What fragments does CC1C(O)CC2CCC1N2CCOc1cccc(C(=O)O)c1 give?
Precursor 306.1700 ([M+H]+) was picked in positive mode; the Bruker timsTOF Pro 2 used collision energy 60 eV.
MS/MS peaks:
peak(67.055, 10) | peak(68.050, 10) | peak(77.039, 25) | peak(79.055, 33) | peak(80.050, 33) | peak(81.070, 33) | peak(82.065, 11) | peak(91.055, 33) | peak(93.058, 11) | peak(93.071, 9) | peak(94.066, 100) | peak(96.080, 9) | peak(103.054, 14) | peak(105.071, 6) | peak(108.081, 64) | peak(119.050, 9) | peak(121.065, 7) | peak(122.097, 60) | peak(147.044, 7) | peak(260.127, 7)
